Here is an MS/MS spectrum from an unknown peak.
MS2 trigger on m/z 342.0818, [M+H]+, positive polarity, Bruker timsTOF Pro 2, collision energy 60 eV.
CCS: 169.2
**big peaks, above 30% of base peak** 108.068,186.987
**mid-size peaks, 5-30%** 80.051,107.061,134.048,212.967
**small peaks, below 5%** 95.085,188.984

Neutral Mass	341.0739
Precursor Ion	C14H21BrN3O2+
Fragments	212.967 C7H6BrN2O+; 186.987 C6H8BrN2+; 108.068 C6H8N2+; 107.061 C6H7N2+; 80.051 C5H6N+
Formula	C14H20BrN3O2
Groups	urea; pyridine; aryl bromide
Smiles	c1(NC(=O)NCC2(C)CCCCO2)ccnc(C)c1Br
